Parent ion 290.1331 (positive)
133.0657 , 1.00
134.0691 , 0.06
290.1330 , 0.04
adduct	[M+H]+
formula	C15H19N3OS
smiles	CC(C)(C)c1nnc(NCc2ccc3c(c2)CCO3)s1
name	5-tert-butyl-N-[(2,3-dihydro-1-benzofuran-5-yl)methyl]-1,3,4-thiadiazol-2-amine
instrument	Bruker timsTOF Pro 2
collision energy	20 eV
ccs	171.4
